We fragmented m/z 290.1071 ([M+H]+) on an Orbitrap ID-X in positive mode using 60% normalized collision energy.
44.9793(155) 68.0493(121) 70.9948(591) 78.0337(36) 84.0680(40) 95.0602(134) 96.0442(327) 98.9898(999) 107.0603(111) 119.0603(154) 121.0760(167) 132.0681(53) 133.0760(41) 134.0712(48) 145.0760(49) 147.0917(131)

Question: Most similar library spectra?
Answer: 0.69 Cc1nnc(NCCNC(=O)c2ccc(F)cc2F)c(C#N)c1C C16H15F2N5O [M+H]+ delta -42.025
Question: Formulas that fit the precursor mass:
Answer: C13H21ClNO2P (-0.1 ppm), C7H14F3N5O4 (+0.1 ppm), C13H15N5OS (+0.3 ppm), C12H19NO5S (+4.9 ppm); 18 CHNOPSFCl formulas within 5 ppm
Question: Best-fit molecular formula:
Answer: C13H15N5OS
Question: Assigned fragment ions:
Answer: 147.0917 C9H11N2+, 121.0760 C7H9N2+, 119.0603 C7H7N2+, 96.0442 C5H6NO+, 95.0602 C5H7N2+
Question: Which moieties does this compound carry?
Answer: amide; pyridine; piperazine
Question: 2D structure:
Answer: Cc1nnsc1C(=O)N1CCN(c2ccccn2)CC1
